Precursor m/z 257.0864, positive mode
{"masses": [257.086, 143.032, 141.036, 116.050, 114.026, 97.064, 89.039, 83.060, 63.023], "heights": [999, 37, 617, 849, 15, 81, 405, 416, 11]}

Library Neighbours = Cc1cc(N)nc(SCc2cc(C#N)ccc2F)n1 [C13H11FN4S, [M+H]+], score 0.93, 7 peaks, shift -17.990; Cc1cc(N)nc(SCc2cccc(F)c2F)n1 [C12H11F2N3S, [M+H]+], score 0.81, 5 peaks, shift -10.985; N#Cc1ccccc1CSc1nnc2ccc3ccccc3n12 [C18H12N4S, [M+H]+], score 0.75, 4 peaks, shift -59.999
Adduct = [M+H]+
Formula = C13H12N4S
Fragments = 141.036 C5H7N3S+, 116.050 C8H6N+, 89.039 C7H5+
Smiles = Cc1cc(N)nc(SCc2cccc(C#N)c2)n1
Instrument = Bruker timsTOF Pro 2
Collision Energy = stepped 20/40/60 eV
Ccs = 161.8
